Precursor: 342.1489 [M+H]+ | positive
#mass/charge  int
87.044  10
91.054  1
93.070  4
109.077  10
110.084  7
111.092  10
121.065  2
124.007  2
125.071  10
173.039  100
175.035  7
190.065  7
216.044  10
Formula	C15H23N3O4S
Precursor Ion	C15H24N3O4S+
Fragments	111.092 C6H11N2+, 110.084 C6H10N2+, 109.077 C6H9N2+, 93.070 C7H9+, 87.044 C4H7O2+
Rdbe	6
Groups	ester, methoxy, sulfonamide, pyrazole
Smiles	COC(=O)C1C2CCC(C2)C1NS(=O)(=O)c1c(C)nn(C)c1C
Name	methyl 3-(1,3,5-trimethyl-1H-pyrazole-4-sulfonamido)bicyclo[2.2.1]heptane-2-carboxylate
Instrument	Bruker timsTOF Pro 2
Collision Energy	40 eV
Ccs	176.3
